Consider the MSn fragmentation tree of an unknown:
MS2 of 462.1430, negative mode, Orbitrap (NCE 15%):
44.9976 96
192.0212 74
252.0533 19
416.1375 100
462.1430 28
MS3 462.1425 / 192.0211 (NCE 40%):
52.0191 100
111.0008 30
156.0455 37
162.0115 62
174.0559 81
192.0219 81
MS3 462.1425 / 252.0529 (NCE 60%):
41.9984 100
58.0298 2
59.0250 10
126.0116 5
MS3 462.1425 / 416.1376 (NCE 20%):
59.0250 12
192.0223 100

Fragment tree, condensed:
C22H25ClN3O6-, minus CH2O2 gives C21H23ClN3O4-
ADDUCT: [M+HCOO]-
FORMULA: C21H24ClN3O4
SMILES: COc1ccc(CCNC(=O)NC2CC(=O)N(c3ccc(Cl)cc3)C2)cc1OC
